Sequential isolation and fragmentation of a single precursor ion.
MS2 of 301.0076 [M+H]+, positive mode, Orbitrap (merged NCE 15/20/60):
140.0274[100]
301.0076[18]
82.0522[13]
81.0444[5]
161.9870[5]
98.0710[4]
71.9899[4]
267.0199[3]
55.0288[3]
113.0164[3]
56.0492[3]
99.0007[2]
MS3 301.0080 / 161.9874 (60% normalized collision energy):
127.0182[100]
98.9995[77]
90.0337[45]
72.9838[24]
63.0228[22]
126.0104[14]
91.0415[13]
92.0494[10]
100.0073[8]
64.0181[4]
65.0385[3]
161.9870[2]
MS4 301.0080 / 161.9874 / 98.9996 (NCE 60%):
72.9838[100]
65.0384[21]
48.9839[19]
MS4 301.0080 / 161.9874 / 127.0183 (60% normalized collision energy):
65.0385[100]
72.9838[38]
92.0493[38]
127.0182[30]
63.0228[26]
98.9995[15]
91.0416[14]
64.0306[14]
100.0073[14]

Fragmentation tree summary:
C11H11Cl2N4S+, minus C5H5N3S gives C6H6Cl2N+, minus Cl gives C6H6ClN+
1. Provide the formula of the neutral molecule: C11H10Cl2N4S
2. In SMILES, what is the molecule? Cc1cc2n(n1)SC(Nc1cc(Cl)ccc1Cl)N2
